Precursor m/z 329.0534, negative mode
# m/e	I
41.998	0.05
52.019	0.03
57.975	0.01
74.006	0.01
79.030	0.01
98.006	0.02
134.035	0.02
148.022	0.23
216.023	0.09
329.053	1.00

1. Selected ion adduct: [M-H]-
2. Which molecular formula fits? C15H14N4OS2
3. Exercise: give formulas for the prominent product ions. 148.022 C8H6NS-; 41.998 CNO-
4. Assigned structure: s1c(C)nc2ccc(C(=O)Nc3c4c(nn3C)CSC4)cc12
5. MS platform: Orbitrap ID-X
6. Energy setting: NCE 20/60 merged
